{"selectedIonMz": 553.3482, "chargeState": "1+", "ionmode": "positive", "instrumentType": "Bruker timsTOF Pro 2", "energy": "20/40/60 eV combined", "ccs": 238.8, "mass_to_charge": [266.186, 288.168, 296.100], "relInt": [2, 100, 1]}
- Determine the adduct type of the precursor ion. [2M+Na]+
- Computed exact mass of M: 265.1790
- Suggest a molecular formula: C14H23N3O2
